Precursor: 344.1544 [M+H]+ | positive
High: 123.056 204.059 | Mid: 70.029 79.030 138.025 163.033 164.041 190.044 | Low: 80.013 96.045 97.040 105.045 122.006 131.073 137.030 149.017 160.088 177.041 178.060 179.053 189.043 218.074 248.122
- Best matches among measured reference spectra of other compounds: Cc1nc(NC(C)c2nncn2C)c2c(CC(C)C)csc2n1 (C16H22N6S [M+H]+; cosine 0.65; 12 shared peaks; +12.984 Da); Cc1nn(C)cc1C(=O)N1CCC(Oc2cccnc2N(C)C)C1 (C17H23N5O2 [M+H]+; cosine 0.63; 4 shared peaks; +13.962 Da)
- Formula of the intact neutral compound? C17H21N5OS
- Neutral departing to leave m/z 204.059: C7H12N2O
- Structure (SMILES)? Cc1nc(NCCn2cnccc2=O)c2c(CC(C)C)csc2n1
- Instrument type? Bruker timsTOF Pro 2
- Collision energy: 60 eV
- CCS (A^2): 182.2
